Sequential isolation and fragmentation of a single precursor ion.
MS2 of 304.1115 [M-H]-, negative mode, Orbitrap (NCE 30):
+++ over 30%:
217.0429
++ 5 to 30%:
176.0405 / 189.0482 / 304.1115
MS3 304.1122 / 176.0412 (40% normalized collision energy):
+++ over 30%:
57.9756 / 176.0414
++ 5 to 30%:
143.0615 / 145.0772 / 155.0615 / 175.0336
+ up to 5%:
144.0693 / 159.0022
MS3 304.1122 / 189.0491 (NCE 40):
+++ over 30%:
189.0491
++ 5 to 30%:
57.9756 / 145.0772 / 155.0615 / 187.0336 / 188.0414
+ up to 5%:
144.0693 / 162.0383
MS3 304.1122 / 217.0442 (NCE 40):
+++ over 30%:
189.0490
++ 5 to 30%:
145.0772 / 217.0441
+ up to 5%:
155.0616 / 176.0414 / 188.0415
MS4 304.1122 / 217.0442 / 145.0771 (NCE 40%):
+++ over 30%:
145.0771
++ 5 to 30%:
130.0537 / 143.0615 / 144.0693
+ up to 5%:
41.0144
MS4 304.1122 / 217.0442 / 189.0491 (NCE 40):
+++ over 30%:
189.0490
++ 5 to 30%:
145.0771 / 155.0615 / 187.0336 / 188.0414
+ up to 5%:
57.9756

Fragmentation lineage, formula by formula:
C15H18N3O2S-, minus C6H10NO2 gives C9H8N2S-
C15H18N3O2S-, minus C5H9NO2 gives C10H9N2S-
C15H18N3O2S-, minus C4H9NO gives C11H9N2OS-, minus C2OS gives C9H9N2-
C15H18N3O2S-, minus C4H9NO gives C11H9N2OS-, minus CO gives C10H9N2S-
Formula: C15H19N3O2S
Name: 2-(4,5-Dimethyl-1H-benzoimidazol-2-ylsulfanyl)-1-morpholin-4-yl-ethanone
Smiles: Cc1ccc2[nH]c(SCC(=O)N3CCOCC3)nc2c1C
